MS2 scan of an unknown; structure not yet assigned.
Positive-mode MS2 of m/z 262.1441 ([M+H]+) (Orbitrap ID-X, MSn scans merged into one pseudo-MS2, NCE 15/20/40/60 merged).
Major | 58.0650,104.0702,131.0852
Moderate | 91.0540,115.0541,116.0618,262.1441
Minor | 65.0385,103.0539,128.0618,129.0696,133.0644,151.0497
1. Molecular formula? C15H19NO3
2. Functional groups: carboxylic acid, amide, benzene ring
3. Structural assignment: CCN(CC(=O)O)C(=O)Cc1ccc2c(c1)CCC2
